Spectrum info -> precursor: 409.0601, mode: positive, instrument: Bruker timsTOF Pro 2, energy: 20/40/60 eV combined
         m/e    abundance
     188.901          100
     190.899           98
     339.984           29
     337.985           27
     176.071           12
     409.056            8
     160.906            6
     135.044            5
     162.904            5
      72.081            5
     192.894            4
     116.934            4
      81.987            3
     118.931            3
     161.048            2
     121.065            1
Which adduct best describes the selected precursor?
[M+H]+
Monoisotopic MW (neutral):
408.0507
Elemental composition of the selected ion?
C18H22BrN2O2S+
MS2 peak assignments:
337.985 C14H13BrNO2S+; 188.901 C5H2BrOS+; 176.071 C10H10NO2+
Composition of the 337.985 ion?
C14H13BrNO2S+
Name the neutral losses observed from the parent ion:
C4H9N (pyrrolidine) to 337.985
Provide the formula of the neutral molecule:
C18H21BrN2O2S
Sum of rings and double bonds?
9
Contained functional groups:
amide; methoxy; tertiary amine; benzene ring; pyrrolidine; thiophene; aryl bromide
Inferred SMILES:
C(NC(=O)c1ccc(Br)s1)C(c1ccccc1OC)N1CCCC1
